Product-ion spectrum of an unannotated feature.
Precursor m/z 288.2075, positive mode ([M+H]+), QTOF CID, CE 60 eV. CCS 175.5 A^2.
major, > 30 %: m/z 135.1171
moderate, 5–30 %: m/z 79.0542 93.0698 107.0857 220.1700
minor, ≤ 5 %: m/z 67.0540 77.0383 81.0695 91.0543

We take [M+H]+, so the intact neutral weighs 288.2075 - 1.0073 = 287.2002 Da.
Taking C17H25N3O from the 7 candidates at 10 ppm (+1.6 ppm error, RDBE 7).
Identify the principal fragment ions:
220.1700 C14H22NO+, loss of C3H4N2
135.1171 C10H15+, loss of C7H11N3O
107.0857 C8H11+, loss of C9H15N3O
93.0698 C7H9+, loss of C10H17N3O
79.0542 C6H7+, loss of C11H19N3O
Here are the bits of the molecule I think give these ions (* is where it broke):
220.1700 *CCCNC(=O)C12CC3CC(CC(C3)C1)C2
135.1171 *C12CC3CC(CC(C3)C1)C2
Structure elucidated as O=C(NCCCn1ccnc1)C12CC3CC(CC(C3)C1)C2; its formula is C17H25N3O.
